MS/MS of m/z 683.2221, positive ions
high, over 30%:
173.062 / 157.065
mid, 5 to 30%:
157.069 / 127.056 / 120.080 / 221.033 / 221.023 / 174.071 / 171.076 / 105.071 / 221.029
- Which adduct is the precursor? [2M+H]+
- Molecular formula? C19H19NO3S
- Molecular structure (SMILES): COc1ccc(S(=O)(=O)NCCc2ccccc2)c2ccccc12
- Putative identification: 4-methoxy-N-(2-phenylethyl)naphthalene-1-sulfonamide
- MS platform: Bruker timsTOF Pro 2
- Which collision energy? 60 eV
- CCS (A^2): 245.1
